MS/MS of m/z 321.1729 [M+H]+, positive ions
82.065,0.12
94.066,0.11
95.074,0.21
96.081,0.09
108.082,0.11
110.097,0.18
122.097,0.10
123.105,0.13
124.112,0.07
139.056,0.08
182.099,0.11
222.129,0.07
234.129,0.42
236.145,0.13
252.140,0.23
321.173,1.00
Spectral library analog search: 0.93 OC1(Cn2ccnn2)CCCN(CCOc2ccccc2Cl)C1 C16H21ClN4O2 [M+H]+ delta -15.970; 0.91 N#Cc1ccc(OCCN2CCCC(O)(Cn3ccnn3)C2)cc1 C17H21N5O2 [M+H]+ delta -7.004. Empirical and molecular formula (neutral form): C16H21FN4O2. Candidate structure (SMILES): OC1(Cn2ccnn2)CCCN(CCOc2ccccc2F)C1. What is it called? 1-[2-(2-fluorophenoxy)ethyl]-3-[(1H-1,2,3-triazol-1-yl)methyl]piperidin-3-ol. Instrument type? Bruker timsTOF Pro 2. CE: 20/40/60 eV combined. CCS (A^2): 170.5.
